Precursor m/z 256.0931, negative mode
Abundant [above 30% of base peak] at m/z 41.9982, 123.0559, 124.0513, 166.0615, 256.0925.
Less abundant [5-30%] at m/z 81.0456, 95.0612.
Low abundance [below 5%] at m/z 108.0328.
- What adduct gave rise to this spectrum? [M-H]-
- Which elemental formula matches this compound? C10H15N3O5
- Calculated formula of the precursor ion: C10H14N3O5-
- Precursor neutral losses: C5H8O4 (an anhydropentose) to 124.0513
- Are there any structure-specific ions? 41.9982 = cyanate
- Ontology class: Nucleosides, nucleotides, and analogues > Pyrimidine nucleosides
- What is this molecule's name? 5-Methylcytidine
- SMILES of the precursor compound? Cc1cn(C2OC(CO)C(O)C2O)c(=O)nc1N
- Which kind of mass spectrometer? Orbitrap ID-X, MSn scans merged into one pseudo-MS2
- Which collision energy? NCE 20/30/40/60 merged
